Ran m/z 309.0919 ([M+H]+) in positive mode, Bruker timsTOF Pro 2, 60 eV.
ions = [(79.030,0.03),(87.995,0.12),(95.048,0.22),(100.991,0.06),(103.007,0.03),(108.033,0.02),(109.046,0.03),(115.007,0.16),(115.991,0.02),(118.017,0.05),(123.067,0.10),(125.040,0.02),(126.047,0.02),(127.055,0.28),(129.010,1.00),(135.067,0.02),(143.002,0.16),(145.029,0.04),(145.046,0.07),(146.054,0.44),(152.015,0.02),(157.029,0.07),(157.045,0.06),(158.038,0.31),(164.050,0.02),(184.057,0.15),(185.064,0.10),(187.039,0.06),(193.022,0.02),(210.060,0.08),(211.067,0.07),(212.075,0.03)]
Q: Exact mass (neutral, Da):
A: 308.0840
Q: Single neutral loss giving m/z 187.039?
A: C8H7F
Q: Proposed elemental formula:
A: C14H14ClFN4O
Q: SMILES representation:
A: Nc1ncnc(N2CC(O)CC2c2cccc(F)c2)c1Cl
